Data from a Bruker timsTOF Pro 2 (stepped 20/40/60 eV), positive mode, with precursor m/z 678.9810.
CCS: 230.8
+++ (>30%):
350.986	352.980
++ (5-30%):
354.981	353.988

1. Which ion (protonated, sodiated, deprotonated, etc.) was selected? [2M+Na]+
2. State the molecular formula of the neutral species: C12H10Cl2N4OS
